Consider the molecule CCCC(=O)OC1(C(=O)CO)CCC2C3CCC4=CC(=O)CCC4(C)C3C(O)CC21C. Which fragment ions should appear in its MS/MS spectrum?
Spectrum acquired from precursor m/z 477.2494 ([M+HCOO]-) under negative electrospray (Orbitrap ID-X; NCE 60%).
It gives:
strong (>30%): 44.998 [CHO2-]
medium (5-30%): 87.045 [C4H7O2-]
weak (<5%): 137.060
